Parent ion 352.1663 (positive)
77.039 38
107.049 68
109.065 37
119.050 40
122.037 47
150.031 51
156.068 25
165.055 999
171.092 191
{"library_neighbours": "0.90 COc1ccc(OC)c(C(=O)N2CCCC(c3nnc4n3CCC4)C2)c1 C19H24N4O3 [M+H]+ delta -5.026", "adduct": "[M+H]+", "formula": "C20H21N3O3", "smiles": "COc1ccc(OC)c(C(=O)N2CCCC2c2nc3ccccc3[nH]2)c1", "instrument": "Bruker timsTOF Pro 2", "collision_energy": "40 eV", "ccs": "185.1"}
